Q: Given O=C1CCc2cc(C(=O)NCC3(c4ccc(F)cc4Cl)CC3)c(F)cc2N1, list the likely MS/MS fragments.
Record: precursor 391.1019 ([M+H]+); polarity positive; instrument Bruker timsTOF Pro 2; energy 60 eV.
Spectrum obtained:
122.040;10
133.045;11
135.049;10
136.056;48
143.006;26
147.061;26
148.068;26
150.035;27
155.006;8
164.051;47
192.046;100
Collision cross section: 188.9
